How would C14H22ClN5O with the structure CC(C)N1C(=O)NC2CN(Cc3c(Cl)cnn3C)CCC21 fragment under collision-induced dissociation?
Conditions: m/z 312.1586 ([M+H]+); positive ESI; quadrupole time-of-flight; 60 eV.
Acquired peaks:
m/z | I | Ion
---: | ---: | ---:
67.0420 | 6 | C4H5N+
74.9999 | 3 | 
87.9951 | 6 | 
89.0030 | 3 | 
101.0028 | 4 | 
102.0105 | 5 | 
129.0219 | 100 | C5H6ClN2+
Collision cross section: 169.9
